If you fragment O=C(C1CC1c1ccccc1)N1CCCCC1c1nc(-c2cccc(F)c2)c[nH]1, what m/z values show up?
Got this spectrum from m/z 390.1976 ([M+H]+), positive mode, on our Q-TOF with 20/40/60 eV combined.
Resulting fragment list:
m/z                 Relative intensity  Ion
-----------------------------------------------------------
84.081              107                 C5H10N+
115.055             67                  C9H7+
117.070             141                 C9H9+
127.055             277
136.056             31
145.066             148                 C10H9O+
163.067             193                 C9H8FN2+
177.083             86                  C10H10FN2+
201.083             30                  C12H10FN2+
229.115             197                 C14H14FN2+
246.141             165                 C14H17FN3+
390.199             999                 C24H25FN3O+
